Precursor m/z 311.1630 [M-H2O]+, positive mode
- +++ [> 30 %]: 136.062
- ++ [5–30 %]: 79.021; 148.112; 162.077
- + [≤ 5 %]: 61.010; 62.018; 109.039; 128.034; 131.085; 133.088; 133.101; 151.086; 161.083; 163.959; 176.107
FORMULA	C18H23N3O3
PRECURSOR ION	C18H21N3O2+
GROUPS	amide, methoxy, pyridine
SMILES	c1(C(=O)N2CCCCCC2c2cccn2C)c[nH]c(=O)cc1OC
INSTRUMENT	Orbitrap ID-X
COLLISION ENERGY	NCE 45
